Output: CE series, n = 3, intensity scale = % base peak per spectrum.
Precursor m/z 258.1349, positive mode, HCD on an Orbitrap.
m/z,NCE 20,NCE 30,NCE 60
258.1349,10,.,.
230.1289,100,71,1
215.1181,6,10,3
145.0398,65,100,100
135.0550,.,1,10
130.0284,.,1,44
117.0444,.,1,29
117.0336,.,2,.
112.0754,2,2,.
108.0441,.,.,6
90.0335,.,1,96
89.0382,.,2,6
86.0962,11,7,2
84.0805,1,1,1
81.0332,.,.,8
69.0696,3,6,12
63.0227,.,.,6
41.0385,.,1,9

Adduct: [M+H]+
Fragments: 130.0284 C8H4NO+; 90.0335 C6H4N+; 86.0962 C5H12N+; 69.0696 C5H9+
Formula: C13H15N5O
Smiles: c1cc(C(=O)N2CCCC2C)ccc1-c1nn[nH]n1
